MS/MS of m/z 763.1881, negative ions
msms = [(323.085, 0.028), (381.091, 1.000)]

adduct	[2M-H]-
formula	C20H18N2O4S
instrument	Bruker timsTOF Pro 2
collision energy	20 eV
ccs	261.2
